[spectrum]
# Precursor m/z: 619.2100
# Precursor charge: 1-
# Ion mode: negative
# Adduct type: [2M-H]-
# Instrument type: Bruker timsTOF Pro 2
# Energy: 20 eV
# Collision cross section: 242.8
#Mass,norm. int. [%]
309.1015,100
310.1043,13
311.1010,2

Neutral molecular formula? C15H19ClN2O3. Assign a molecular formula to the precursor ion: C30H37Cl2N4O6-. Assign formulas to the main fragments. 309.1015 C15H18ClN2O3-.
